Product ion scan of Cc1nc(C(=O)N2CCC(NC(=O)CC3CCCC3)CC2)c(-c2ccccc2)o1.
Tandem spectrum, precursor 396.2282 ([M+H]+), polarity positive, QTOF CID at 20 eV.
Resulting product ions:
396.2287  100% <C23H30N3O3+> | 286.1556  90% <C16H20N3O2+> | 186.0553  20% <C11H8NO2+> | 269.1290  10% <C16H17N2O2+> | 84.0815  7% <C5H10N+> | 203.0819  2% <C11H11N2O2+>
Collision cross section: 201.1
